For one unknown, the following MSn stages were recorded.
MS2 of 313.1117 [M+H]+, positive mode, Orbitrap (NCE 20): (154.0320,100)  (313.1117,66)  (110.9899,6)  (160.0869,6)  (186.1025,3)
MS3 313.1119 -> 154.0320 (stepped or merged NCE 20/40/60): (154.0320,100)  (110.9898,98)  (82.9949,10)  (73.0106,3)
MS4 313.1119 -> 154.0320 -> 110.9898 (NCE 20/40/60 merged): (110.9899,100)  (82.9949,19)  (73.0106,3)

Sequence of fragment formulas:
C16H17N4OS+ -(C9H9N3)-> C7H8NOS+ -(C2H5N)-> C5H3OS+
formula: C16H16N4OS
smiles: c1cncc(-c2cc(C)n(CCNC(=O)c3ccsc3)n2)c1
